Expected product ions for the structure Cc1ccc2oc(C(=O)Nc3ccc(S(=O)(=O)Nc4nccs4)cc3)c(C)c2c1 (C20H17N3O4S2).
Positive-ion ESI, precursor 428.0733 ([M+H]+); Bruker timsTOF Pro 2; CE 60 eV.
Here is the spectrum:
115.0540:8[C9H7+] 117.0704:10[C9H9+] 173.0600:100[C11H9O2+] 193.0892:10 218.0961:8 220.0766:11[C15H10NO+] 221.0833:27 234.0908:12 236.1072:15[C16H14NO+] 248.0702:13 249.0779:7 264.1023:13[C17H14NO2+]
CCS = 213.0
